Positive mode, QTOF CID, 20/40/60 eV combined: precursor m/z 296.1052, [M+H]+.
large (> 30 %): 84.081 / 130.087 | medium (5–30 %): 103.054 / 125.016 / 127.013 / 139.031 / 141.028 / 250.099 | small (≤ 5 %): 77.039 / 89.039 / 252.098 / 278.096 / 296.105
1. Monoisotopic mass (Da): 295.0975
2. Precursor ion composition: C15H19ClNO3+
3. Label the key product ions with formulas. 250.099 C14H17ClNO+; 139.031 C8H8Cl+; 130.087 C6H12NO2+; 125.016 C7H6Cl+; 103.054 C8H7+; 84.081 C5H10N+; 77.039 C6H5+
4. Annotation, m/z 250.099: C14H17ClNO+
5. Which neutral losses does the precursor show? CH2O2 (formic acid (or H2O + CO)) to 250.099
6. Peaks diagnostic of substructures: 125.016 = chlorobenzyl; 84.081 = tetrahydropyridinium (piperidine type); 77.039 = phenyl
7. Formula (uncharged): C15H18ClNO3
8. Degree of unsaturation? 7
9. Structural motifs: carboxylic acid; amide; benzene ring; piperidine; aryl chloride
10. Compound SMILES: O=C(O)C1CCCCN1C(=O)CCc1ccc(Cl)cc1
